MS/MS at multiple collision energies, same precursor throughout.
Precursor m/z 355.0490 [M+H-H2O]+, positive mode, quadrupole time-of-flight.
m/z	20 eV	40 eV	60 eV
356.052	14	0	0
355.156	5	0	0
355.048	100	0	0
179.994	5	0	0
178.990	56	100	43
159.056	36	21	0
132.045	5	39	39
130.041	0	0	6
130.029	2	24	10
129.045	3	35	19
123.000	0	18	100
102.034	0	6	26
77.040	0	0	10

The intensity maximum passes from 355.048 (C18H12ClN2O4+) at low energy to 123.000 (C7H4Cl+) at high energy.
Fragment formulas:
178.990 C9H4ClO2+, 159.056 C9H7N2O+, 132.045 C8H6NO+, 130.029 C8H4NO+, 129.045 C8H5N2+, 123.000 C7H4Cl+, 102.034 C7H4N+, 77.040 C6H5+
Formula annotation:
C18H13ClN2O5
Resolved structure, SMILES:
NC(=O)c1ccccc1NC(=O)COC(=O)c1cc2cc(Cl)ccc2o1
